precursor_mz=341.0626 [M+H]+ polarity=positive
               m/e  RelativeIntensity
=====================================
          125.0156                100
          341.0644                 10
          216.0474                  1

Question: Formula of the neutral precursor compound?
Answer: C17H13ClN4S
Question: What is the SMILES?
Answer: Cn1nc2c3ccccc3n(Cc3ccccc3Cl)c2nc1=S
Question: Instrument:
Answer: Orbitrap ID-X
Question: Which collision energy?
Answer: NCE 45
